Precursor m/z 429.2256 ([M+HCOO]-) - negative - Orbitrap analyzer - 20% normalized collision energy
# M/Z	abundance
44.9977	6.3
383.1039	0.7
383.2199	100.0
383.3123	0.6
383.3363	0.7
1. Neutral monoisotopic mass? 384.2274
2. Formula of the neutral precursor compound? C20H28N6O2
3. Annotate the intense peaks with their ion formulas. 383.2199 C20H27N6O2-
4. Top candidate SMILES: CN(C)c1ncn(-c2cccc(NC(=O)N3CCC(C4CCOCC4)C3)c2)n1
